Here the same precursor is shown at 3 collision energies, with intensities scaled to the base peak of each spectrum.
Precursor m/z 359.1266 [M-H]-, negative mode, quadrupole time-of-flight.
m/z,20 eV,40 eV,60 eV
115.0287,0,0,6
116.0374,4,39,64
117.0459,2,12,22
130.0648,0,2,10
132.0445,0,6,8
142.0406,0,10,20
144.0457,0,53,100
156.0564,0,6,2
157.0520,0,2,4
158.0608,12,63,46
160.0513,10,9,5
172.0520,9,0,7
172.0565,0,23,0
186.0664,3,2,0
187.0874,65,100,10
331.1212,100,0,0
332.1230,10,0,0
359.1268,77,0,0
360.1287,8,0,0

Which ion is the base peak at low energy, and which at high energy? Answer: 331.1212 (C19H15N4O2-) and 144.0457 (C9H6NO-), respectively.
formula	C19H16N6O2
name	1'-[4-(1H-1,2,3,4-tetrazol-1-yl)benzoyl]-1,2-dihydrospiro[indole-3,3'-pyrrolidin]-2-one
smiles	c1cc(-n2cnnn2)ccc1C(=O)N1CCC2(C1)C(=O)Nc1ccccc12
